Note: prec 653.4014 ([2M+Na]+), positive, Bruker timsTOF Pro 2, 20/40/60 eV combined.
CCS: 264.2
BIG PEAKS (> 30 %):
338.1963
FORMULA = C17H25N5O
RDBE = 8
